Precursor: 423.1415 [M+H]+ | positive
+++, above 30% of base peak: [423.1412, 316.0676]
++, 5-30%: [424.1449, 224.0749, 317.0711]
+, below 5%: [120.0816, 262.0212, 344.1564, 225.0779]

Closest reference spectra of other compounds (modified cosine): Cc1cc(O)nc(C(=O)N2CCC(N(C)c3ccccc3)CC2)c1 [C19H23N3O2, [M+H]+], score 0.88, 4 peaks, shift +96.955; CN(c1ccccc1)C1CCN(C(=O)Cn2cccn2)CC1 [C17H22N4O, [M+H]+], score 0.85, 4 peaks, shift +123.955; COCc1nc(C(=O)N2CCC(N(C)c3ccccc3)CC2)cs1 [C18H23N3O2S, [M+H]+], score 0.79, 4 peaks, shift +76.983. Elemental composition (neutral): C20H26N2O4S2. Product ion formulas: 316.0676 C13H18NO4S2+, 262.0212 C9H12NO4S2+, 224.0749 C11H14NO2S+, 120.0816 C8H10N+. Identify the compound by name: N-{[1-(2,4-dimethanesulfonylphenyl)pyrrolidin-2-yl]methyl}-N-methylaniline. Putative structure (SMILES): CN(CC1CCCN1c1ccc(S(C)(=O)=O)cc1S(C)(=O)=O)c1ccccc1. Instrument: Bruker timsTOF Pro 2. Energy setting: 20 eV. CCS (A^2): 193.0.
